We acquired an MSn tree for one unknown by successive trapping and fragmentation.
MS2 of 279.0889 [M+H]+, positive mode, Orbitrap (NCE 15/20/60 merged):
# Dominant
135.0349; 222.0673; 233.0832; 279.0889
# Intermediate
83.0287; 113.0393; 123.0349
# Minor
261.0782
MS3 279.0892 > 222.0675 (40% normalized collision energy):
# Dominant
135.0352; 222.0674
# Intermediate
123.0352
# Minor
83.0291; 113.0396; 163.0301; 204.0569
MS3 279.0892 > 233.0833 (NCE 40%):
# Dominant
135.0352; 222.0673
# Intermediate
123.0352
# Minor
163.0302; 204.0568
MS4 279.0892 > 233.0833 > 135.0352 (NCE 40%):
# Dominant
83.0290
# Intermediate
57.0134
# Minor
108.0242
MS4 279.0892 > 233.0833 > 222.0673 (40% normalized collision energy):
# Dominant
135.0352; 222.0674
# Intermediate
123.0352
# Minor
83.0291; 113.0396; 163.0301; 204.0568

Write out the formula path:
C12H12FN4O3+ -(CH2O2)-> C11H10FN4O+
1. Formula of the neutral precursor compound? C12H11FN4O3
2. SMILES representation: Cc1nc(C(=O)NCC(=O)O)nn1-c1ccc(F)cc1
